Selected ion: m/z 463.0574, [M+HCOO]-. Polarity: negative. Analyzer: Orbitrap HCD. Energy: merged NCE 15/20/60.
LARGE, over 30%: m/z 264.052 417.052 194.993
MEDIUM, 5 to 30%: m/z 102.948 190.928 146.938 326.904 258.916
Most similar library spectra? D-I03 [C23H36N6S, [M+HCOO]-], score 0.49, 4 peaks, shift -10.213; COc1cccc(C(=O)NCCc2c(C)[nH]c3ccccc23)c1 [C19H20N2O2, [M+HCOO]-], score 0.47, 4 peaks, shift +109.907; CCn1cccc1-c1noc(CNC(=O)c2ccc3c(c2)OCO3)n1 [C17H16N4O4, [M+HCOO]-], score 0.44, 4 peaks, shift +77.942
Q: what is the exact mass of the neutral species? 418.0575
Formula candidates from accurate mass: C17H15Cl2F3N4O (+4.1 ppm), C16H15ClF3N4O2P (+4.5 ppm), C14H12F2N4O9 (+4.7 ppm); 152 CHNOPSFCl formulas within 5 ppm
Formula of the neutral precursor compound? C17H15Cl2F3N4O
Ion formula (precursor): C18H16Cl2F3N4O3-
Interpreted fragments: 417.052 C17H14Cl2F3N4O-; 264.052 C10H10ClF3N3-
SMILES: O=C(Nc1cccc(Cl)c1)N1CCN(c2ncc(C(F)(F)F)cc2Cl)CC1
Can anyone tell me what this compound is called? 4-[3-CHLORO-5-(TRIFLUOROMETHYL)PYRIDIN-2-YL]-N-(3-CHLOROPHENYL)PIPERAZINE-1-CARBOXAMIDE
